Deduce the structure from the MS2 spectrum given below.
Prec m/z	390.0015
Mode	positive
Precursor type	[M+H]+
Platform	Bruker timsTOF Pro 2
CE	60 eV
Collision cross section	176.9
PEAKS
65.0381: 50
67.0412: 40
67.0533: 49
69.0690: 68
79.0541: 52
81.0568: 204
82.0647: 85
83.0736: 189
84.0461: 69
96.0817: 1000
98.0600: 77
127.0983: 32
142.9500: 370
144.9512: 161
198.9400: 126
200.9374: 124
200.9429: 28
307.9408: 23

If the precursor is [M+H]+, then M = 390.0015 - 1.0073 = 388.9942 Da.
The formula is C14H16BrNO5S (+2.5 ppm, RDBE 7).
My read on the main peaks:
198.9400 C7H4BrO2+, loss of C7H13NO3S
96.0817 C6H10N+, loss of C8H7BrO5S
83.0736 C5H9N+, loss of C9H8BrO5S
82.0647 C5H8N+, loss of C9H9BrO5S
81.0568 C5H7N+, loss of C9H10BrO5S
Identified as O=C(O)c1cc(Br)cc(S(=O)(=O)N2CCOC3(CCC3)C2)c1 (molecular formula C14H16BrNO5S).
